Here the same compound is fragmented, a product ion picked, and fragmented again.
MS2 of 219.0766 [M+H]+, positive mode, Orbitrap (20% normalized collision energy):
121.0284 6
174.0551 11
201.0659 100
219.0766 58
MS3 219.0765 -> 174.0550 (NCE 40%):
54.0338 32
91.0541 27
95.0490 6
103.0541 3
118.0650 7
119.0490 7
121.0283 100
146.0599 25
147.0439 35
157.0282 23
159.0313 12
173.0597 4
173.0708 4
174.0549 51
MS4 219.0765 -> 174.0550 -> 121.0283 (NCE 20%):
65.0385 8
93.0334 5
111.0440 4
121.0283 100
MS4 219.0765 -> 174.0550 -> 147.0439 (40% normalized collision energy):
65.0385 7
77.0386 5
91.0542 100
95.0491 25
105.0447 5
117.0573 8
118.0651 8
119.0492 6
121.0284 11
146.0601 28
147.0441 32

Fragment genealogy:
C11H11N2O3+ -(CH3NO)-> C10H8NO2+ -(C3H3N)-> C7H5O2+
C11H11N2O3+ -(CH3NO)-> C10H8NO2+ -(CHN)-> C9H7O2+
What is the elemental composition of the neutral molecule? C11H10N2O3
Structure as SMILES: Cn1cc(Oc2ccccc2C(=O)O)cn1
